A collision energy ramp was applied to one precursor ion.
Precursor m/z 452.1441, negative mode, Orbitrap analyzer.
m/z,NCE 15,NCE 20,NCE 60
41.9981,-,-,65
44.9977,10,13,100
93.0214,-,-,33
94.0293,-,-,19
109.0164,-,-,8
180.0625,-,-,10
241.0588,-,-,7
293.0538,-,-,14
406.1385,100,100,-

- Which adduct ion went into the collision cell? [M+HCOO]-
- Assign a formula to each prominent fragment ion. 406.1385 C20H19F3N3O3-, 293.0538 C14H8F3N2O2-, 94.0293 C5H4NO-, 93.0214 C5H3NO-, 41.9981 CNO-
- Neutral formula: C20H20F3N3O3
- Elucidated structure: CC(C)Oc1cncc(C(=O)N2CCNC(=O)C2c2ccc(C(F)(F)F)cc2)c1
